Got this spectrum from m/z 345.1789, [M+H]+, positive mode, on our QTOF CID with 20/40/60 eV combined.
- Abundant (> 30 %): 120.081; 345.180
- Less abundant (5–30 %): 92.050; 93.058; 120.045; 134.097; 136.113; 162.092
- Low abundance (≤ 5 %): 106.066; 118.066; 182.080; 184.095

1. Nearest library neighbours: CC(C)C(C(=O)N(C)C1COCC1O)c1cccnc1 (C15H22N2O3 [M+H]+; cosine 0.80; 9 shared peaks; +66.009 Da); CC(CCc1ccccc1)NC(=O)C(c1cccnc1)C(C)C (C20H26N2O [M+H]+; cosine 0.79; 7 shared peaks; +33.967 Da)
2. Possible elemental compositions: C17H23F3N2O2 (+1.3 ppm), C11H25FN4O7 (+2.6 ppm), C17H26F2N2OS (-5.1 ppm), C10H26FN6O4P (-6.1 ppm), C16H25FN2O5 (-9.1 ppm); 51 CHNOPSFCl formulas within 10 ppm
3. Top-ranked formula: C17H23F3N2O2
4. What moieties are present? amide; alcohol; pyridine; piperidine; trifluoromethyl
5. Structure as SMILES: CC(C)C(C(=O)N1CCC(CO)(C(F)(F)F)CC1)c1cccnc1
